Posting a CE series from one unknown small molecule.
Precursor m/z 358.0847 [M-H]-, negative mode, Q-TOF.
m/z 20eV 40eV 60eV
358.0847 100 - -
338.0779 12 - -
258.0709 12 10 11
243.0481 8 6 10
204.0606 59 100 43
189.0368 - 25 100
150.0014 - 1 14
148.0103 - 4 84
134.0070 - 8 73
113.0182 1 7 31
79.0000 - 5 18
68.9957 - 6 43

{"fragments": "338.0779 C15H14F2N3O2S-; 258.0709 C13H12N3OS-; 204.0606 C10H10N3S-; 150.0014 C7H4NOS-; 134.0070 C7H4NS-; 113.0182 C4H5N2S-; 79.0000 C2HF2O-; 68.9957 CF3-", "formula": "C15H16F3N3O2S", "smiles": "CC(OCC(F)(F)F)C(=O)Nc1ccccc1Sc1nccn1C"}
